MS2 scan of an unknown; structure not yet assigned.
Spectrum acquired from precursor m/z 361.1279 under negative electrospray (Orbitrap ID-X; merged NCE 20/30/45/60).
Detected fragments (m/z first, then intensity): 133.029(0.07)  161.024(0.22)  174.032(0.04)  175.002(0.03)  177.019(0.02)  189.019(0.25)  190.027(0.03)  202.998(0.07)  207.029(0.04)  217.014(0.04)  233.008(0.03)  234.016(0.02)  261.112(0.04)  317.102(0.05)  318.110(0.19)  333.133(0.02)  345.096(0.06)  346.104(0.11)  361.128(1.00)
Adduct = [M-H]-
Precursor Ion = C19H21O7-
Fragments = 346.104 C18H18O7-, 345.096 C18H17O7-, 318.110 C17H18O6-, 317.102 C17H17O6-, 261.112 C15H17O4-, 217.014 C11H5O5-, 189.019 C10H5O4-, 174.032 C10H6O3-
Formula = C19H22O7
Rdbe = 9
Name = CU-CPT22
Smiles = CCCCCCOC(=O)c1cc(=O)c(O)c2c(O)c(O)c(OC)cc2c1
